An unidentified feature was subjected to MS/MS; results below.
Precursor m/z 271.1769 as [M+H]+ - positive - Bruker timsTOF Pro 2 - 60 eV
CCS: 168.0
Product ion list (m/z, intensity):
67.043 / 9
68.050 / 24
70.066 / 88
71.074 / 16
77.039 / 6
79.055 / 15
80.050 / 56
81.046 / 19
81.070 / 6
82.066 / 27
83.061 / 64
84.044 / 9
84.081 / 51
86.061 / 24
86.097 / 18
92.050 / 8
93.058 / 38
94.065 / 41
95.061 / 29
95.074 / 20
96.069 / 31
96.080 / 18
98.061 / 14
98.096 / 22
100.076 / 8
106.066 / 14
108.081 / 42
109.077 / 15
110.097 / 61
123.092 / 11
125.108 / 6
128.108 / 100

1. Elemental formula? C12H22N4O3
2. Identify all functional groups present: alcohol, tertiary amine, morpholine
3. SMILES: CC1CN(Cc2cn(CC(O)CO)nn2)CC(C)O1
4. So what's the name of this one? 3-(4-{[(2R,6S)-2,6-dimethylmorpholin-4-yl]methyl}-1H-1,2,3-triazol-1-yl)propane-1,2-diol
